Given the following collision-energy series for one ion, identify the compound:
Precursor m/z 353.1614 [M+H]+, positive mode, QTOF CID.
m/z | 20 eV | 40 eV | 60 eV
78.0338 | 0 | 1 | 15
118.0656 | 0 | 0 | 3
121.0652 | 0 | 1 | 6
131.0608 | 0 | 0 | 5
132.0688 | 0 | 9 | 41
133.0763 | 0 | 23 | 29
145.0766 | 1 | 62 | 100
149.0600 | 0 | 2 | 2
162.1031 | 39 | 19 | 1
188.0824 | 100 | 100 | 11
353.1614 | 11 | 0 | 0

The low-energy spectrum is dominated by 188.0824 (C10H10N3O+), the high-energy spectrum by 145.0766 (C9H9N2+).
- What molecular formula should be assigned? C19H20N4O3
- Report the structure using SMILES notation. COC(=O)c1ccc(CNC(=O)NCCc2cn3ccccc3n2)cc1
